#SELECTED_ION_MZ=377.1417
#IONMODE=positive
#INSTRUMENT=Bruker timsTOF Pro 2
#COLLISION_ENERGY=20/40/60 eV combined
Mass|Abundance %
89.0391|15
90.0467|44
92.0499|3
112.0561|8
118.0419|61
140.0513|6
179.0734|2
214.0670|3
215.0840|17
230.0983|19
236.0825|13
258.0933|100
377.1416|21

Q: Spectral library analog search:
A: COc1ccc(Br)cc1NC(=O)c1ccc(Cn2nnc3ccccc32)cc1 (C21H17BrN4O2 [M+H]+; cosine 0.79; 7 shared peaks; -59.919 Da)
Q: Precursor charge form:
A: [M+H]+
Q: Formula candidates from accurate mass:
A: C21H17FN4O2 (+2.3 ppm), C13H27ClF2N4S2 (+2.8 ppm), C14H22F2N6S2 (+7.7 ppm); 123 CHNOPSFCl formulas within 10 ppm
Q: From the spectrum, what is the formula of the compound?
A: C21H17FN4O2
Q: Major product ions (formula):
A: 258.0933 C15H13FNO2+; 230.0983 C14H13FNO+; 140.0513 C7H7FNO+; 112.0561 C6H7FN+; 89.0391 C7H5+
Q: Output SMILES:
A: COc1cc(F)ccc1NC(=O)c1ccc(Cn2nnc3ccccc32)cc1
